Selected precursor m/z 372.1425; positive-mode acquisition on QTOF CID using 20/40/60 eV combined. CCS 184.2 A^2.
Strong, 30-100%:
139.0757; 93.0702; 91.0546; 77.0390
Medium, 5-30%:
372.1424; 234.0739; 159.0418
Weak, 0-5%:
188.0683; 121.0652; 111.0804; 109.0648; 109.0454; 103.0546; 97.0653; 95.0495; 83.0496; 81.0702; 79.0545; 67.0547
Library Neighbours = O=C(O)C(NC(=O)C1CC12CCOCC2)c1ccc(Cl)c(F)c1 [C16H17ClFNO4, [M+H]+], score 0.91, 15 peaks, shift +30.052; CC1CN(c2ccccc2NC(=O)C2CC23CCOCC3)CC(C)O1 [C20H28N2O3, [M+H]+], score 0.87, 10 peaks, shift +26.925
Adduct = [M+H]+
Formula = C18H20F3NO4
Fragments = 139.0757 C8H11O2+, 93.0702 C7H9+, 91.0546 C7H7+
Smiles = O=C(O)CN(Cc1ccc(C(F)(F)F)cc1)C(=O)C1CC12CCOCC2
Name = 2-(1-{6-oxaspiro[2.5]octan-1-yl}-N-{[4-(trifluoromethyl)phenyl]methyl}formamido)acetic acid
